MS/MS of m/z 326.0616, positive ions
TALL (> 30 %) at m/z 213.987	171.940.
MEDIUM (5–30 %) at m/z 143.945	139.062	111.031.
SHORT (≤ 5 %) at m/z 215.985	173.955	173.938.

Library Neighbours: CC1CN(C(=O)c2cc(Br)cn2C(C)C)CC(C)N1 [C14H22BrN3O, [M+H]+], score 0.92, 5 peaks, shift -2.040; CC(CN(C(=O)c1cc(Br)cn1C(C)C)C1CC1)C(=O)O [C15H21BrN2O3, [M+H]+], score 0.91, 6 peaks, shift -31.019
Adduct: [M+H]+
Neutral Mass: 325.0538
Formula: C12H16BrN5O
Rdbe: 7
Smiles: CCn1cnnc1NC(=O)c1cc(Br)cn1C(C)C
Instrument: Bruker timsTOF Pro 2
Collision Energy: 40 eV
Ccs: 171.4
